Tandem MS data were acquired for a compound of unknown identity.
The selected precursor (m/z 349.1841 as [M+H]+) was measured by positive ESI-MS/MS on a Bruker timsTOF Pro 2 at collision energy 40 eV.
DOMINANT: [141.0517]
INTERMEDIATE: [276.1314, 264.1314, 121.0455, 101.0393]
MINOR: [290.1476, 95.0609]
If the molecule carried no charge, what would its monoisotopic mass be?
348.1762
Precursor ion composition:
C18H23F2N4O+
What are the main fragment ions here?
276.1314 C15H16F2N3+, 264.1314 C14H16F2N3+, 141.0517 C8H7F2+, 95.0609 C5H7N2+
What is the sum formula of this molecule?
C18H22F2N4O
Anyone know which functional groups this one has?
lactam, secondary amine, benzene ring, pyrazole, aryl fluoride
Suggested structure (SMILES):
CN1C(=O)CCC(NCCc2ccc(F)cc2F)C1c1ccnn1C
